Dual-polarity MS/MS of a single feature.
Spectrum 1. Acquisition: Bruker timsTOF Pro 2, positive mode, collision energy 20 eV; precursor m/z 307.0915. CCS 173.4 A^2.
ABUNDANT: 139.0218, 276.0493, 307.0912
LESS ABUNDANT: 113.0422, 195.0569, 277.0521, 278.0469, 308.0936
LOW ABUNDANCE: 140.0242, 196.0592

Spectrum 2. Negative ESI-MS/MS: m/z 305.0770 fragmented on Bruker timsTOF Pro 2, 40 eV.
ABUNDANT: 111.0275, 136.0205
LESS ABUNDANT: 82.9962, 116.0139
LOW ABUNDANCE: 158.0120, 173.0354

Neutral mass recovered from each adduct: 306.0842 from 307.0915 as [M+H]+; 306.0843 from 305.0770 as [M-H]-.
Q: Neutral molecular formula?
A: C15H15FN2O2S
Q: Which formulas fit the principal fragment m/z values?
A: from the [M-H]- precursor, 158.0120 C8H2N2O2-, 136.0205 C7H3FNO-, 116.0139 C7H2NO-, 111.0275 C6H7S-, 82.9962 C4H3S-
Q: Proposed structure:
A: CCc1ccsc1C(=O)Nc1ccc(F)c(C(=O)NC)c1
